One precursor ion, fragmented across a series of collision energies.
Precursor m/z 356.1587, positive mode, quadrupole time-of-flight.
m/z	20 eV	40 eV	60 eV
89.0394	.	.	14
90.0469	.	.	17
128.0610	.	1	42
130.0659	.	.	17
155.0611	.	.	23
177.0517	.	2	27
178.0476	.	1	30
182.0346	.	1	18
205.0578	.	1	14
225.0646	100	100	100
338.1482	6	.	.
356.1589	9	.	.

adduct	[M+H]+
fragments	225.0646 C11H8F3N2+
formula	C17H20F3N3O2
smiles	C(NCC1(O)CCOCC1)c1ccc(-n2ccc(C(F)(F)F)n2)cc1
